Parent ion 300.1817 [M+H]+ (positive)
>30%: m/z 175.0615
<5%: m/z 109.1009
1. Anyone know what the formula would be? C16H21N5O
2. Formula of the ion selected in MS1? C16H22N5O+
3. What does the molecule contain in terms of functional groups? amide, pyrazole
4. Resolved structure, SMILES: Cn1ccc(-c2[nH]ncc2C(=O)NC2CC23CCCCC3)n1
5. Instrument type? Orbitrap ID-X
6. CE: NCE 30
